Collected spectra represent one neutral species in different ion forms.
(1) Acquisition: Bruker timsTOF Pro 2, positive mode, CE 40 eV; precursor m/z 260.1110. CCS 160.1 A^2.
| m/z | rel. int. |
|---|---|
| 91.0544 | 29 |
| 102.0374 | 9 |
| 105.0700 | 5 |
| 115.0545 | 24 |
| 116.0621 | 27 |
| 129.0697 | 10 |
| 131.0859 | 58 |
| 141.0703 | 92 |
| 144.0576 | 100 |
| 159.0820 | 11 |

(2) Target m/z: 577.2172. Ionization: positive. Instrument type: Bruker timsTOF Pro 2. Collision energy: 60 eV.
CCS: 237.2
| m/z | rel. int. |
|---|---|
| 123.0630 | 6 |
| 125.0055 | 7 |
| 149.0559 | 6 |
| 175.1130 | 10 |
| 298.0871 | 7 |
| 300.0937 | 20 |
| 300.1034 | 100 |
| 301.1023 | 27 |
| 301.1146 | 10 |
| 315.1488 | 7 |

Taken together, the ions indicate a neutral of 277.1143 from 260.1110 as [M+H-H2O]+, 277.1140 from 577.2172 as [2M+Na]+.
Question: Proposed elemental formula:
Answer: C15H19NO2S
Question: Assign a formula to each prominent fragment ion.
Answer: from the [2M+Na]+ precursor, 300.1034 C15H19NNaO2S+
Question: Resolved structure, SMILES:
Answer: Cc1ccccc1C1CC1C(=O)NC1CCS(=O)C1
